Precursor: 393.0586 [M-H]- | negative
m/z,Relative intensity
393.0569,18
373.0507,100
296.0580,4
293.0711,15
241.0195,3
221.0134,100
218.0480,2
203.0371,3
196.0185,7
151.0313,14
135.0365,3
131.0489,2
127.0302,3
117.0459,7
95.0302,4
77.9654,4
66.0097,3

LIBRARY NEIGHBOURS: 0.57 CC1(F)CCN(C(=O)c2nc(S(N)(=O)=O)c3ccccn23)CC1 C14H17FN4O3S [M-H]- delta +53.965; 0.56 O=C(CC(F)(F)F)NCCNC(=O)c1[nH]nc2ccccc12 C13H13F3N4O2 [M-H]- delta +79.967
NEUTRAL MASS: 394.0660
FORMULA: C15H12F2N6O3S
FRAGMENTS: 373.0507 C15H10FN6O3S-, 293.0711 C15H8FN5O-, 221.0134 C8H5N4O2S-, 95.0302 C6H4F-, 77.9654 NO2S-
RDBE: 12
SMILES: Nc1nc(Nc2ccc(S(N)(=O)=O)cc2)nn1C(=O)c1c(F)cccc1F
INSTRUMENT: Orbitrap ID-X
COLLISION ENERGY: stepped or merged NCE 15/20/60
